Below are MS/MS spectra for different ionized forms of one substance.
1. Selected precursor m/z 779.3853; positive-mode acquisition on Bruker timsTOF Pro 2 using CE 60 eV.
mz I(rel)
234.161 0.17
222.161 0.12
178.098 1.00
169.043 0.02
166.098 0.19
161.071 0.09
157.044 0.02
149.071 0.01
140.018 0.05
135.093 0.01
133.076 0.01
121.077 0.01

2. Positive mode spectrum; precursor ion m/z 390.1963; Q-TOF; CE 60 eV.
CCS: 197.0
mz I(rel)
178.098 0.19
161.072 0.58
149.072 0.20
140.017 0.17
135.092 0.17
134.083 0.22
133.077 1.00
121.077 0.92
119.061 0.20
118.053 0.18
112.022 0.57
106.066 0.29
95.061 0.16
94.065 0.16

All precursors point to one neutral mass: 389.1890 from 779.3853 as [2M+H]+, 389.1890 from 390.1963 as [M+H]+.
Which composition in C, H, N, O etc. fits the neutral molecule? C19H27N5O2S
Fragment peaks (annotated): from the [2M+H]+ precursor, 234.161 C13H20N3O+; 222.161 C12H20N3O+; 178.098 C9H12N3O+; 166.098 C8H12N3O+; 161.071 C9H9N2O+
Structure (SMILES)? c1(C(=O)NCC2CC(=O)N(C(C)(C)C)C2c2cnn(C)c2)cnc(CC)s1
